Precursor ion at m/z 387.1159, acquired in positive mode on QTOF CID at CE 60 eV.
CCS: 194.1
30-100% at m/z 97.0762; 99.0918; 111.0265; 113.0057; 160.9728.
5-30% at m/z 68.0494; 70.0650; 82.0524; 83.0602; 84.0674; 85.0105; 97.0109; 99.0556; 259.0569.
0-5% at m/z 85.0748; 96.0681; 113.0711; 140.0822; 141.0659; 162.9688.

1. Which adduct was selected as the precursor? [M+H]+
2. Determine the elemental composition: C15H22N4O4S2
3. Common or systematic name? 3-cyclopropyl-1-(2-{4-[(5-methylthiophen-2-yl)sulfonyl]piperazin-1-yl}acetyl)urea
4. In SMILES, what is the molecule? Cc1ccc(S(=O)(=O)N2CCN(CC(=O)NC(=O)NC3CC3)CC2)s1
